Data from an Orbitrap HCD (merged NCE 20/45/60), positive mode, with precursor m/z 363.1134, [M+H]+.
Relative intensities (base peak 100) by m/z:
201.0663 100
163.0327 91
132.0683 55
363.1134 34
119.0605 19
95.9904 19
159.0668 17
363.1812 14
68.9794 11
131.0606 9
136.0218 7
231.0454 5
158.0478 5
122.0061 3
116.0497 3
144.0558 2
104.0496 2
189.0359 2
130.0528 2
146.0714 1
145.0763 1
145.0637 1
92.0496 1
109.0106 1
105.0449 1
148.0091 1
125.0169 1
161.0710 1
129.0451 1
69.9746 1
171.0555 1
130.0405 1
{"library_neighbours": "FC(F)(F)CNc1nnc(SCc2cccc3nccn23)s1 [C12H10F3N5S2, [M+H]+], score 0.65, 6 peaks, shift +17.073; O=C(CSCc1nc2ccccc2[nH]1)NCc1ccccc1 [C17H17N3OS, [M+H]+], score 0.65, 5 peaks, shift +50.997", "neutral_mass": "362.1062", "formula": "C17H14N8S", "rdbe": "15", "smiles": "c1nn(C)cc1-c1ccc2nnc(Sc3ccc4nn(C)cc4c3)n2n1", "name": "c-Met inhibitor 1"}
